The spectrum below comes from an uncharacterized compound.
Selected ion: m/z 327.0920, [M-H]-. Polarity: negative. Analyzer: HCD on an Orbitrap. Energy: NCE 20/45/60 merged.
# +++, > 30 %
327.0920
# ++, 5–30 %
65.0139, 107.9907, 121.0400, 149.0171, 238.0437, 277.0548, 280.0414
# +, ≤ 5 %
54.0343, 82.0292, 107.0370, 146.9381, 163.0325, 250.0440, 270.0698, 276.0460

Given [M-H]-, one obtains M = 327.0920 + 1.0073 = 328.0993 Da.
Formula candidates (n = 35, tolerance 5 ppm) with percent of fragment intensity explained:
C16H16N4O2S -0.4 ppm, 97%
C10H15F3N4O5 -0.5 ppm, 75%
C11H19F2N2O5P -2.1 ppm, 85%
C13H17FN4O3S -3.9 ppm, 97%
C9H13FN10OS +4.3 ppm, 86%
Tie-break: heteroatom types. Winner C16H16N4O2S (-0.4 ppm, RDBE 11); runner-up C13H17FN4O3S needs more element kinds.
Peak-by-peak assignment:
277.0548 C15H9N4S-, loss of CH6O2
149.0171 C7H5N2S-, loss of C9H10N2O2
121.0400 C6H5N2O-, loss of C10H10N2OS
65.0139 C3HN2-, loss of C13H14N2O2S
Bond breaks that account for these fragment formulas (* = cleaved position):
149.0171 *c1cc(-c2cccs2)[nH]n1
65.0139 *c1cc(*)[nH]n1
These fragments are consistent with N-[(2-METHOXYPYRIDIN-3-YL)METHYL]-N-METHYL-3-(THIOPHEN-2-YL)-1H-PYRAZOLE-5-CARBOXAMIDE, C16H16N4O2S (c1ccc(-c2cc(C(=O)N(C)Cc3cccnc3OC)n[nH]2)s1).
